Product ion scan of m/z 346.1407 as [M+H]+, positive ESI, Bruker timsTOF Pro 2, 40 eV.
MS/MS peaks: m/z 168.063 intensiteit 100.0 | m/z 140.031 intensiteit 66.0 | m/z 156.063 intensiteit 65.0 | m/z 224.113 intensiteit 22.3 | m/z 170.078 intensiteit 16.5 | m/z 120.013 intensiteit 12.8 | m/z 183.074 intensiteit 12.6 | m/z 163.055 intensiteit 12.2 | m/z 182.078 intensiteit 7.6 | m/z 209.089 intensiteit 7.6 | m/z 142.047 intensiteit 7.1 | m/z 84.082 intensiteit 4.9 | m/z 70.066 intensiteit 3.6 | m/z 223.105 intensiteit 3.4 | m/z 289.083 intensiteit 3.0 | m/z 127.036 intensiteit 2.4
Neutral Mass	345.1323
Precursor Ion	C15H22F2N3O2S+
Fragments	209.089 C11H11F2N2+; 183.074 C9H9F2N2+; 182.078 C10H10F2N+; 170.078 C9H10F2N+; 168.063 C9H8F2N+; 156.063 C8H8F2N+; 140.031 C7H4F2N+; 120.013 C3H6NO2S+
Formula	C15H21F2N3O2S
Rdbe	6
Groups	aniline nitrogen; sulfonamide; benzene ring; aryl fluoride
Name	4-(azetidine-1-sulfonyl)-1-(2,4-difluorophenyl)-5-methyl-1,4-diazepane
Smiles	C1(C)CCN(c2ccc(F)cc2F)CCN1S(=O)(=O)N1CCC1
